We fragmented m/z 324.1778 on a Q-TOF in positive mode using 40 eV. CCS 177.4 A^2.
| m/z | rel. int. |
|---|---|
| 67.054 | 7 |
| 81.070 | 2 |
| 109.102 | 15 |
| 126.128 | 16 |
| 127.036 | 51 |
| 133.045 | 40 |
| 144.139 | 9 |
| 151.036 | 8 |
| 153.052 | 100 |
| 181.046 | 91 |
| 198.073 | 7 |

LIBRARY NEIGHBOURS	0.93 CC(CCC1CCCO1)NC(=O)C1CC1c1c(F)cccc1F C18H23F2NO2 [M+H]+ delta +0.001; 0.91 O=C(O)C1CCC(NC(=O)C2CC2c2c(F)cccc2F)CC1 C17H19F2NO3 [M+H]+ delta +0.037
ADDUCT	[M+H]+
CANDIDATE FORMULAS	C21H25NS (-0.8 ppm), C18H23F2NO2 (+2.6 ppm), C8H21F4N7O2 (+3.8 ppm), C13H24ClF2N5 (+5.2 ppm); 24 CHNOPSFCl formulas within 10 ppm
FORMULA	C18H23F2NO2
PRECURSOR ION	C18H24F2NO2+
FRAGMENTS	181.046 C10H7F2O+, 153.052 C9H7F2+, 151.036 C9H5F2+, 144.139 C8H18NO+, 133.045 C9H6F+, 127.036 C7H5F2+, 126.128 C8H16N+, 109.102 C8H13+
GROUPS	amide; alcohol; benzene ring; aryl fluoride
SMILES	O=C(NCC1(CO)CCCCC1)C1CC1c1c(F)cccc1F
